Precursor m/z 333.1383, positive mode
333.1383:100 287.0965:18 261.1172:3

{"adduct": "[M+H]+", "formula": "C16H20N4O2S", "name": "Ethyl 4-amino-2-(4-phenylpiperazin-1-yl)-1,3-thiazole-5-carboxylate", "smiles": "CCOC(=O)c1sc(N2CCN(c3ccccc3)CC2)nc1N", "instrument": "Orbitrap ID-X", "collision_energy": "NCE 15"}
